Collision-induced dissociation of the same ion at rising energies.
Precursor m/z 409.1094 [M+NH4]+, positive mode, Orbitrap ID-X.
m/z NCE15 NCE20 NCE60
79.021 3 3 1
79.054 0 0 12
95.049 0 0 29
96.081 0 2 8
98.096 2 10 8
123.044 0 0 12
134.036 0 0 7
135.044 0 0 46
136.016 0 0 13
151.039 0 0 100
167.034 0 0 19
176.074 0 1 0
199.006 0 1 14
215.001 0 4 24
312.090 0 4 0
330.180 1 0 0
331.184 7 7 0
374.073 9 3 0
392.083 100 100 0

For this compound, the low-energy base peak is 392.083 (C15H22NO7S2+) and the high-energy base peak is 151.039 (C8H7O3+).
fragments: 392.083 C15H22NO7S2+, 215.001 C8H7O5S+, 199.006 C8H7O4S+, 151.039 C8H7O3+, 136.016 C7H4O3+, 135.044 C8H7O2+, 123.044 C7H7O2+, 98.096 C6H12N+
formula: C15H21NO7S2
smiles: COc1ccc(S(=O)(=O)N2CCCC(S(C)(=O)=O)CC2)cc1C(=O)O
